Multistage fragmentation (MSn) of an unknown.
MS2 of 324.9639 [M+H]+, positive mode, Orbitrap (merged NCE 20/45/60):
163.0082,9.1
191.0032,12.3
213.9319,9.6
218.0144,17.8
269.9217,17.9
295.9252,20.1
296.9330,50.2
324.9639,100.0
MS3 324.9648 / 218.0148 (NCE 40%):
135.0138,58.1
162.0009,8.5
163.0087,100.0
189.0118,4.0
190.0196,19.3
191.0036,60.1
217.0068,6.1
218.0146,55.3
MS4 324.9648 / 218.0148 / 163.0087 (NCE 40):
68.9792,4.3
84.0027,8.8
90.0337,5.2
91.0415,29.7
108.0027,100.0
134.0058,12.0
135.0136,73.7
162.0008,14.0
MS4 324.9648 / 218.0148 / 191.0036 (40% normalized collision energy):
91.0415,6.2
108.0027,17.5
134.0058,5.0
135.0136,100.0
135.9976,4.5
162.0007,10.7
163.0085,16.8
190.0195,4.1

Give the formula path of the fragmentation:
C12H10BrN2O2S+, minus C2H4Br gives C10H6N2O2S+, minus C2HNO gives C8H5NOS+
C12H10BrN2O2S+, minus C2H4Br gives C10H6N2O2S+, minus CHN gives C9H5NO2S+
Question: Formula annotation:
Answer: C12H9BrN2O2S
Question: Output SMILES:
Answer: CCOc1c(Br)ccc2c1sc1nc[nH]c(=O)c12
